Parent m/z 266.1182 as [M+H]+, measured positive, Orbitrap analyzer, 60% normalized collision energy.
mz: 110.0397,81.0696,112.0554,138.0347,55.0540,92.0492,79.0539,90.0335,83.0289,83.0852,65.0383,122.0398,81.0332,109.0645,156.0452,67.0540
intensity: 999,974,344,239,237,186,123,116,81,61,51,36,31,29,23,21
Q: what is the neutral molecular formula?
C14H16FNO3
Write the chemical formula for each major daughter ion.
138.0347 C7H5FNO+; 112.0554 C6H7FN+; 110.0397 C6H5FN+; 92.0492 C6H6N+; 90.0335 C6H4N+; 81.0696 C6H9+; 79.0539 C6H7+; 55.0540 C4H7+
Resolved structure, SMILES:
O=C(O)C1CCCCC1C(=O)Nc1ccccc1F
